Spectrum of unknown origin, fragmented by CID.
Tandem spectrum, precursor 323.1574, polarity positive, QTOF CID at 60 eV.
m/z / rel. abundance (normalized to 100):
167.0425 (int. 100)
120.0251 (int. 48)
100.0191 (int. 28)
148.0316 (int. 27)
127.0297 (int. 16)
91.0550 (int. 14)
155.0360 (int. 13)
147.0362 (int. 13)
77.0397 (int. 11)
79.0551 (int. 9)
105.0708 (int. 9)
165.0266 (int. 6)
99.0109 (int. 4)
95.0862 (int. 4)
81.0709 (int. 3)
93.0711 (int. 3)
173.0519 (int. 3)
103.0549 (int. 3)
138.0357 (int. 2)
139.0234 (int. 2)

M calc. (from [M+H]+): 323.1574 - 1.0073 = 322.1501 Da
For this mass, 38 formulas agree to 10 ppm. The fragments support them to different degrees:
C12H18N8O3 -0.2 ppm, 72%
C17H20F2N2O2 +2.6 ppm, 92%
C17H23FN2OS -4.3 ppm, 92%
C20H19FN2O +6.2 ppm, 66%
C13H27N2O3PS +6.6 ppm, 72%
Equal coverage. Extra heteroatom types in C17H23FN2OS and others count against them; C17H20F2N2O2 stands (+2.6 ppm, RDBE 8).
Reading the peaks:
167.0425 C8H5F2N2+, loss of C9H16O2
165.0266 C8H3F2N2+, loss of C9H18O2
99.0109 C7HN+, loss of C10H20F2NO2
95.0862 C7H11+, loss of C10H10F2N2O2
81.0709 C6H9+, loss of C11H12F2N2O2
It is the C17H20F2N2O2 compound drawn as N#Cc1cc(F)c(NCC2CCC3(CCOCC3)C2O)c(F)c1.
